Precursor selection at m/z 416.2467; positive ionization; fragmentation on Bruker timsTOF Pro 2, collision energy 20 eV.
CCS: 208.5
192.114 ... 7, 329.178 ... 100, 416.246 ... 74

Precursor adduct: [M+H]+. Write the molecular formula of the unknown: C22H30FN5O2. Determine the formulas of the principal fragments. 329.178 C18H22FN4O+. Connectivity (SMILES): Cc1c(C(=O)NCC(c2cccc(F)c2)N2CCOCC2)nnn1CC1CCCC1. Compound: 1-(cyclopentylmethyl)-N-[2-(3-fluorophenyl)-2-(morpholin-4-yl)ethyl]-5-methyl-1H-1,2,3-triazole-4-carboxamide.
